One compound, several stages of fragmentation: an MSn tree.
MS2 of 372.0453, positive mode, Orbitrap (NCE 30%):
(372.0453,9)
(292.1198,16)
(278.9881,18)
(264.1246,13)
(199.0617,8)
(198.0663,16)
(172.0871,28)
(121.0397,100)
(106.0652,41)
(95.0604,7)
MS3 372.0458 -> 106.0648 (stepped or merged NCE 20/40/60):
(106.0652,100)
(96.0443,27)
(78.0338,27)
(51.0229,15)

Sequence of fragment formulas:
C16H15BrN5O+ -(C9H7BrN4O)-> C7H8N+
{"adduct": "[M+H]+", "formula": "C16H14BrN5O", "smiles": "O=c1c(Br)c(NCCc2ccccn2)cnn1-c1ccccn1"}
